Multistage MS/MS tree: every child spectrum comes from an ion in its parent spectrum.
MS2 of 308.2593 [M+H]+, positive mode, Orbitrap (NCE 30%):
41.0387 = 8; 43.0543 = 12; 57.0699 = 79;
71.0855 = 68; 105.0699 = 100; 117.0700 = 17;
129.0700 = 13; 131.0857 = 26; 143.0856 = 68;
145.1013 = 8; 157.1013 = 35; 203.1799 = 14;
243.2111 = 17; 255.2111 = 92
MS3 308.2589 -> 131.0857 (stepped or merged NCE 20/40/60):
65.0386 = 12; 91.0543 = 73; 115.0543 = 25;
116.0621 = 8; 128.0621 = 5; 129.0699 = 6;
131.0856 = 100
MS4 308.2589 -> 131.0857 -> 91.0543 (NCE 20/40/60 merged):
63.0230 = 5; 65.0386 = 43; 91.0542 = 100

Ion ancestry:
C19H34NO2+ -(C9H23NO2)-> C10H11+ -(C3H4)-> C7H7+
- Identify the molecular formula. C19H33NO2
- Likely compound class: Organonitrogen compounds / Amines
- 2D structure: CCCCCCCCc1ccc(CCC(N)(CO)CO)cc1
- Annotated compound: Fingolimod
